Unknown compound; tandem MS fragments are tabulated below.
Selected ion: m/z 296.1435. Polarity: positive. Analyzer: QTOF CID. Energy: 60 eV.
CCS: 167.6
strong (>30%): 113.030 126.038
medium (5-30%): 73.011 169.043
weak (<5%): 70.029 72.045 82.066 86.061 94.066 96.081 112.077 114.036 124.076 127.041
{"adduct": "[M+H]+", "neutral_mass": "295.1354", "precursor_ion": "C14H22N3O2S+", "fragments": "169.043 C7H9N2OS+; 126.038 C6H8NS+; 113.030 C5H7NS+; 112.077 C6H10NO+; 86.061 C4H8NO+", "formula": "C14H21N3O2S", "rdbe": "6", "groups": "urea; morpholine; thiazole", "smiles": "C(Cc1nc(C)cs1)NC(=O)N1CCOCC1C1CC1", "name": "3-cyclopropyl-N-[2-(4-methyl-1,3-thiazol-2-yl)ethyl]morpholine-4-carboxamide"}
